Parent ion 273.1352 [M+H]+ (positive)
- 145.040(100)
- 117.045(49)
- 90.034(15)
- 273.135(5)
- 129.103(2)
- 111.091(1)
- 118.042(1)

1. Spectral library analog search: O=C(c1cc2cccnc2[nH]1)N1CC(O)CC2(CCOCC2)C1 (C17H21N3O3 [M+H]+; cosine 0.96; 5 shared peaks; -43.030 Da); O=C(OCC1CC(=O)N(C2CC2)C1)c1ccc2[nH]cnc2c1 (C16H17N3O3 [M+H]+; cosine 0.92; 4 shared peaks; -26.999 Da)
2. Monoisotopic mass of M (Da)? 272.1273
3. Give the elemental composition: C14H16N4O2
4. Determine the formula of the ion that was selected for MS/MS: C14H17N4O2+
5. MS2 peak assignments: 145.040 C8H5N2O+; 117.045 C7H5N2+
6. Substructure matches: amide; benzene ring; pyrrolidine; imidazole
7. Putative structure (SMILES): CC(=O)NC1CCN(C(=O)c2ccc3nc[nH]c3c2)C1
8. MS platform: Bruker timsTOF Pro 2
9. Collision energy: stepped 20/40/60 eV
10. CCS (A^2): 162.6
